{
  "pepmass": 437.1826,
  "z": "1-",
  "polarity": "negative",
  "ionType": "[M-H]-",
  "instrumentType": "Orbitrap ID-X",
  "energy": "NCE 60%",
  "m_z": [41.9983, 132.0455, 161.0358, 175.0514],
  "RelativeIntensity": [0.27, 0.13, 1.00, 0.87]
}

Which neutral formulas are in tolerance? C23H26N4O5 (-1.0 ppm), C22H29F2N2O3P (+3.4 ppm), C20H33Cl2F5 (+4.4 ppm), C15H33ClF2N4O4S (+4.5 ppm); 85 CHNOPSFCl formulas within 5 ppm
Composition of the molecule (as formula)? C23H26N4O5
Signature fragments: 41.9983 = cyanate
Structural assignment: O=C(CCn1c(=O)c2ccccc2n(CC(=O)NC2CCCC2)c1=O)NCc1ccco1
